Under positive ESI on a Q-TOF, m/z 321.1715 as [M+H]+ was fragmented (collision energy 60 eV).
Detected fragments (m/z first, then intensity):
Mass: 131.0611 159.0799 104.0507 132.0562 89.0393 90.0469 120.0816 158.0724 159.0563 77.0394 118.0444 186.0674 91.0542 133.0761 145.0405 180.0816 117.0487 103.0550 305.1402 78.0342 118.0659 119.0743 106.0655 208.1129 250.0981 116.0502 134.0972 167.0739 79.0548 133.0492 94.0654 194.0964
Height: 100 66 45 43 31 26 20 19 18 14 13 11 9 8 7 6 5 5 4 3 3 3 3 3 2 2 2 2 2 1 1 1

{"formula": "C19H20N4O", "groups": "amide, benzene ring", "smiles": "Cc1cc(-n2cncn2)ccc1C(=O)Nc1ccc(C(C)C)cc1"}
